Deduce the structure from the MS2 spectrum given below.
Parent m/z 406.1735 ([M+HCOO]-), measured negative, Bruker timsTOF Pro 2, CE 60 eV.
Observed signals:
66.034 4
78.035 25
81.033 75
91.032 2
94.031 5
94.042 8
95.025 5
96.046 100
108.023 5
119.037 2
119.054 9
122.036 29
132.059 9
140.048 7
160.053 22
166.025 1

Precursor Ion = C18H24N5O6-
Formula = C17H23N5O4
Rdbe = 9
Smiles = o1cccc1CNC(=O)Nc1cnn(CC(=O)N2CC(C)OC(C)C2)c1
Name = 3-{1-[2-(2,6-dimethylmorpholin-4-yl)-2-oxoethyl]-1H-pyrazol-4-yl}-1-[(furan-2-yl)methyl]urea
